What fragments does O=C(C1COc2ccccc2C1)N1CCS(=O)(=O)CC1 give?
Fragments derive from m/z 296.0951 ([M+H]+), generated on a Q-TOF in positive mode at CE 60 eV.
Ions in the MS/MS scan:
major (>30%):
77.039 [C6H5+] / 79.054 [C6H7+] / 103.055 [C8H7+] / 105.070 [C8H9+]
moderate (5-30%):
115.054 [C9H7+] / 133.065 [C9H9O+]
minor (<5%):
91.055 [C7H7+] / 107.050 [C7H7O+]
